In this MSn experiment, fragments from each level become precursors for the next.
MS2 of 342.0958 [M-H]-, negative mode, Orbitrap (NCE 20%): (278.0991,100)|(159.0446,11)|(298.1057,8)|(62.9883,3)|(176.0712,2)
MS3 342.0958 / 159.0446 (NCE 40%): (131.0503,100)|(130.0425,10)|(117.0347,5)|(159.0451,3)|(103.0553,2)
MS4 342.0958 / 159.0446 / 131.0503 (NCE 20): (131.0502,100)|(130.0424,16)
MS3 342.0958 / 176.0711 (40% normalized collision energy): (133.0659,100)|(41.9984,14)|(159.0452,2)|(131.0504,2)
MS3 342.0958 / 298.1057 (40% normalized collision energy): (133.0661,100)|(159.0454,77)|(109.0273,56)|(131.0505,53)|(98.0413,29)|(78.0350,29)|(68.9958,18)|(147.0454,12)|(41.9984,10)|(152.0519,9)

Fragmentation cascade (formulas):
C16H15F3NO4-, minus C6H8F3NO2 gives C10H7O2-, minus CO gives C9H7O-
C16H15F3NO4-, minus C6H5F3O2 gives C10H10NO2-
C16H15F3NO4-, minus CO2 gives C15H15F3NO2-
1. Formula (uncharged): C16H16F3NO4
2. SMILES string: O=C(C1COc2ccccc2C1)N1CCC(C(=O)O)(C(F)(F)F)C1
